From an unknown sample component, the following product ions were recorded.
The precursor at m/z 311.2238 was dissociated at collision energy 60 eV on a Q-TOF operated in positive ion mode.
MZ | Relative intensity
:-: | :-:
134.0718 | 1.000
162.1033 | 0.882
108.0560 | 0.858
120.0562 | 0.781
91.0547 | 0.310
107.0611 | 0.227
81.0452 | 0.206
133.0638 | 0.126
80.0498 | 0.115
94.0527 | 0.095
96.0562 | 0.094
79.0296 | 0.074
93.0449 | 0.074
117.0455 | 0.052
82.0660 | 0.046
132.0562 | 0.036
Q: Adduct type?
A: [M+H]+
Q: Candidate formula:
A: C19H26N4
Q: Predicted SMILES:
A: CC(C)(CNC1CCCN(c2cccnn2)C1)c1ccccc1
Q: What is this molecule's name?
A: N-(2-methyl-2-phenylpropyl)-1-(pyridazin-3-yl)piperidin-3-amine
